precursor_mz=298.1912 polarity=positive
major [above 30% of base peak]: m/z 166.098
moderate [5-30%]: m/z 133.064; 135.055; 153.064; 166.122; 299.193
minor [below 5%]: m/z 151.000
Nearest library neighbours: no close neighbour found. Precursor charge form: [M+H]+. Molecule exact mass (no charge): 297.1841. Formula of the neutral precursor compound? C18H23N3O. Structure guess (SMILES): c1ccccc1C(C(C)C)N(C)C(=O)c1cn2c(n1)CCC2. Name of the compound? N-methyl-N-(2-methyl-1-phenylpropyl)-5H,6H,7H-pyrrolo[1,2-a]imidazole-2-carboxamide. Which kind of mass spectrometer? Bruker timsTOF Pro 2. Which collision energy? 20 eV. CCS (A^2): 255.9.
